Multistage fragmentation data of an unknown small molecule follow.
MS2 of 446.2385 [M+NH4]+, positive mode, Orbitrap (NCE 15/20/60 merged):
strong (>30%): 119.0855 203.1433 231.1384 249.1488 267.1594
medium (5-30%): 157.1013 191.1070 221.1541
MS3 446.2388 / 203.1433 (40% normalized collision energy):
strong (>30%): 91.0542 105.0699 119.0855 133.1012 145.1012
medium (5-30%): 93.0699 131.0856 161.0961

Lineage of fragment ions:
C21H36NO9+, minus C7H17NO8 gives C14H19O+
Formula: C21H32O9
Class: Prenol lipids / Terpene glycosides
Smiles: C=CC1(C)CC(O)C2C(C)C(=O)OC2C1C(C)=COC1OC(CO)C(O)C(O)C1O
